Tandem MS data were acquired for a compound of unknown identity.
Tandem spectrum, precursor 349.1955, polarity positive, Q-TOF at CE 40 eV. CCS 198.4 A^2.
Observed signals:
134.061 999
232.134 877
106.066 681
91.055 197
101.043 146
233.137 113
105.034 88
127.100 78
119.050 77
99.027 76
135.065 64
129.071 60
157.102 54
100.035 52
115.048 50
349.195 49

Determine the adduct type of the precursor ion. [M+H]+
Neutral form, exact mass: 348.1871
Label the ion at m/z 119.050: C8H7O+
Suggest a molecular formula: C19H28N2O2S
Which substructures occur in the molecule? amide, alcohol, tertiary amine, thioether, benzene ring, piperidine
Inferred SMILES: O=C(NCC1CCCS1)c1ccc(CN2CCC(CO)CC2)cc1
Compound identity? 4-{[4-(hydroxymethyl)piperidin-1-yl]methyl}-N-[(thiolan-2-yl)methyl]benzamide
